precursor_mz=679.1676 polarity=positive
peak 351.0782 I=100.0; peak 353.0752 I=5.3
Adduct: [2M+Na]+
Neutral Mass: 328.0882
Formula: C17H16N2O3S
Precursor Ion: C34H32N4NaO6S2+
Instrument: Bruker timsTOF Pro 2
Collision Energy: 20 eV
Ccs: 254.2
